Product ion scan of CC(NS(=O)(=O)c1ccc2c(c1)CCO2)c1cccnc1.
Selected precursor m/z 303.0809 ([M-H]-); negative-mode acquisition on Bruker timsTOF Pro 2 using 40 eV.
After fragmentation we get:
183.013 (999, C8H7O3S-), 119.051 (179, C8H7O-), 224.039 (83, C10H10NO3S-), 78.035 (64, C5H4N-), 198.023 (44, C8H8NO3S-), 63.963 (28, O2S-)
Ion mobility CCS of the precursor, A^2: 168.9
